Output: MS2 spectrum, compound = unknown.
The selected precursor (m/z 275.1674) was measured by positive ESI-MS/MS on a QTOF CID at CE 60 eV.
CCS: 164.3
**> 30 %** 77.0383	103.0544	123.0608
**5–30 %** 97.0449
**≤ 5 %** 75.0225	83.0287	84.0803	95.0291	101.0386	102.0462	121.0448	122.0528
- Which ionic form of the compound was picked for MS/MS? [M+H]+
- Exact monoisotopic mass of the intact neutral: 274.1594
- What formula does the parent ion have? C15H20FN4+
- Annotate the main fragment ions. 123.0608 C8H8F+; 121.0448 C8H6F+; 103.0544 C8H7+; 101.0386 C8H5+; 97.0449 C6H6F+; 95.0291 C6H4F+; 77.0383 C6H5+
- Determine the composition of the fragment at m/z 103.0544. C8H7+
- Anyone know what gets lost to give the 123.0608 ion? C7H12N4
- Diagnostic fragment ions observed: 77.0383 = phenyl
- Determine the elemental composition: C15H19FN4
- Sum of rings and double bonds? 8
- Present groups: tertiary amine; benzene ring; piperidine; aryl fluoride
- Resolved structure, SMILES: n1nc[nH]c1C1CCCCN1Cc1ccc(F)c(C)c1
